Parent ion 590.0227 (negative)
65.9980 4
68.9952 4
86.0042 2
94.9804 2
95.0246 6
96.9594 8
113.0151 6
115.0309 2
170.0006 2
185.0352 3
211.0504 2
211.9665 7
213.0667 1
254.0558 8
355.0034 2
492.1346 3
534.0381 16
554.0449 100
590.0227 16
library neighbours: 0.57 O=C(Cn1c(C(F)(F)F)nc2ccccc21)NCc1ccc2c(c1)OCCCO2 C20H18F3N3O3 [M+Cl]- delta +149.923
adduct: [M+Cl]-
formula: C22H17Cl2F6N3O3
smiles: Cc1cc(C2=NOC(c3cc(Cl)cc(Cl)c3)(C(F)(F)F)C2)ccc1C(=O)NCC(=O)NCC(F)(F)F
name: Fluralaner
instrument: Orbitrap ID-X
collision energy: stepped or merged NCE 15/20/60
